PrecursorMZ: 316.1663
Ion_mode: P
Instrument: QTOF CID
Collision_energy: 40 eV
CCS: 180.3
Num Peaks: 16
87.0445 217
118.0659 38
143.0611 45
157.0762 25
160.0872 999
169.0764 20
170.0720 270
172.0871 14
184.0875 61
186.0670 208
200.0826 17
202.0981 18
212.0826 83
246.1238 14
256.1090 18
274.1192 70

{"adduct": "[M+H]+", "formula": "C17H21N3O3", "smiles": "CC(C)n1nc(-c2ccccc2)cc1NC(=O)C1COCCO1", "name": "N-[3-phenyl-1-(propan-2-yl)-1H-pyrazol-5-yl]-1,4-dioxane-2-carboxamide"}
